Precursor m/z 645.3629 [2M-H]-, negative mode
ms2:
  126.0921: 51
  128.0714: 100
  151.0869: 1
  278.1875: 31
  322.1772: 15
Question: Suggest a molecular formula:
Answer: C16H25N3O4
Question: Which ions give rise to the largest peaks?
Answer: 322.1772 C16H24N3O4-; 278.1875 C15H24N3O2-; 128.0714 C6H10NO2-; 126.0921 C7H12NO-
Question: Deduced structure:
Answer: OC(=O)CC1CCCN1C(=O)CCCc1nc(C(C)(C)C)no1
Question: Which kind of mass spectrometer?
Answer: Bruker timsTOF Pro 2
Question: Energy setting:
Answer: 60 eV
Question: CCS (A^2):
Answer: 259.6
